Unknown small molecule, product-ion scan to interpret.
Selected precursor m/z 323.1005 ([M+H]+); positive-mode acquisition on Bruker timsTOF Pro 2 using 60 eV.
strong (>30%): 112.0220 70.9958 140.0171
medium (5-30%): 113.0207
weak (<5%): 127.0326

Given [M+H]+, one obtains M = 323.1005 - 1.0073 = 322.0932 Da.
Elemental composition C14H18N4OS2 (+3.2 ppm, RDBE 8), picked from 72 formulas within 10 ppm.
Reading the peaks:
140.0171 C6H6NOS+, loss of C8H13N3S
112.0220 C5H6NS+, loss of C9H13N3OS
Explained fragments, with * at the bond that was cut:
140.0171 *C(=O)c1sc(C)nc1C
112.0220 *c1sc(C)nc1C
Output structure Cc1nc(C)c(C(=O)N2CCCN(c3nccs3)CC2)s1, formula C14H18N4OS2.
Closely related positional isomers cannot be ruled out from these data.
